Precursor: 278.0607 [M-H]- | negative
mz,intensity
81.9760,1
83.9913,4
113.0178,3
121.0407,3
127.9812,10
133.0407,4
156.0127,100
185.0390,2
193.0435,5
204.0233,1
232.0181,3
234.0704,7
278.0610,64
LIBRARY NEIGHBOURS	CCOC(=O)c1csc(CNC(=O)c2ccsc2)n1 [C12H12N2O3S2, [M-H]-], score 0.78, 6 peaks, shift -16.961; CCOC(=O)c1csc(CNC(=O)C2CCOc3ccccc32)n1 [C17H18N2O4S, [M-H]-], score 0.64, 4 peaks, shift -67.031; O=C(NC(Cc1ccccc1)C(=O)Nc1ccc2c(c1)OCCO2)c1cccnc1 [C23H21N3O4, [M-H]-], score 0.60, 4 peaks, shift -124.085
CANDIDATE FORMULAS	C12H13N3O3S (+0.8 ppm), C20H9NO (-1.6 ppm), C9H14FN3O4S (-3.3 ppm), C8H13N3O8 (-8.2 ppm); 41 CHNOPSFCl formulas within 10 ppm
FORMULA	C12H13N3O3S
FRAGMENTS	234.0704 C11H12N3OS-; 156.0127 C6H6NO2S-; 127.9812 C4H2NO2S-; 113.0178 C4H5N2S-; 83.9913 C3H2NS-
NEUTRAL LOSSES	CO2 (carbon dioxide) to 234.0704
GROUPS	ester, amide, thiazole
NAME	ethyl 2-{[(1H-pyrrol-2-yl)formamido]methyl}-1,3-thiazole-4-carboxylate
SMILES	c1(C(=O)OCC)csc(CNC(=O)c2ccc[nH]2)n1
INSTRUMENT	Bruker timsTOF Pro 2
COLLISION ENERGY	20 eV
CCS	170.3
